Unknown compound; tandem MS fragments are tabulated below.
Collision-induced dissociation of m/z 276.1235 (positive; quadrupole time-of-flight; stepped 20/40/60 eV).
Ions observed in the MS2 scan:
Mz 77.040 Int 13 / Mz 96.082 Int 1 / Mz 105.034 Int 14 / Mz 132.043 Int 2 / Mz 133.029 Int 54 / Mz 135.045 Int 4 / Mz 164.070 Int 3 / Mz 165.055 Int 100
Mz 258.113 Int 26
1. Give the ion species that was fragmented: [M+H]+
2. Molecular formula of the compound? C15H17NO4
3. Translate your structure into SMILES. COc1ccc(CNC(=O)C2CC=CC2)cc1C(=O)O
